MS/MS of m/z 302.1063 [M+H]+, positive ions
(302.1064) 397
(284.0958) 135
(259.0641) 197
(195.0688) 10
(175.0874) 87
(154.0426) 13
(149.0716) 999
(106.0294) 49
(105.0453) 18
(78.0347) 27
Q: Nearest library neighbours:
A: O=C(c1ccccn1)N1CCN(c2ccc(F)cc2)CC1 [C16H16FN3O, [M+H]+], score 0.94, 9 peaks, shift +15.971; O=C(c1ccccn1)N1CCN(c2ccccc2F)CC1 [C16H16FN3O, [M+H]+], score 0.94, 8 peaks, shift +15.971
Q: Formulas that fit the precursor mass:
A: C16H16ClN3O (+2.8 ppm), C11H22ClFNO3P (-6.5 ppm), C9H10F3N9 (-7.0 ppm); 36 CHNOPSFCl formulas within 10 ppm
Q: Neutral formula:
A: C16H16ClN3O
Q: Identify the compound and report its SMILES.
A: O=C(c1ccccn1)N1CCN(c2cccc(Cl)c2)CC1
Q: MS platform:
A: Bruker timsTOF Pro 2
Q: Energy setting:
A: 20 eV
Q: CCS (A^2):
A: 167.7
